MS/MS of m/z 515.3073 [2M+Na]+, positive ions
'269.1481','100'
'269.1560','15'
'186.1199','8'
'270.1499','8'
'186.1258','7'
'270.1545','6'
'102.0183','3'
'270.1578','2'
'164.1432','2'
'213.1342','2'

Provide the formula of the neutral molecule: C12H18N6. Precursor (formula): C24H36N12Na+. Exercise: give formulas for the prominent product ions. 269.1481 C12H18N6Na+. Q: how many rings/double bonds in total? 7. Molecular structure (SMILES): CC1CCCC(Nc2ccc3nnnn3n2)C1C. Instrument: Bruker timsTOF Pro 2. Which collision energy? 20/40/60 eV combined. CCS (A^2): 260.1.
